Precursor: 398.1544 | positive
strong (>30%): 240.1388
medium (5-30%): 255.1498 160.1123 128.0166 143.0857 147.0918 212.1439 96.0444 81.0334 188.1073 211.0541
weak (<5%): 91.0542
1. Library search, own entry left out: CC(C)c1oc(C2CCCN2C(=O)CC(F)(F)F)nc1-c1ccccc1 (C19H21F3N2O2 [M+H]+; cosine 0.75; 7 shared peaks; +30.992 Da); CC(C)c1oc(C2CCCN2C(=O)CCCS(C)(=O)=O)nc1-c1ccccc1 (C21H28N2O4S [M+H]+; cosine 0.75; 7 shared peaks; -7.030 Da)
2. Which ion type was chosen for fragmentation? [M+H]+
3. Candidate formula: C21H23N3O3S
4. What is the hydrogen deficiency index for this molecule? 12
5. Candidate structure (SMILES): CC(C)c1oc(C2CCCN2S(=O)(=O)c2ccccn2)nc1-c1ccccc1
6. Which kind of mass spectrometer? Orbitrap ID-X
7. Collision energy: NCE 45%
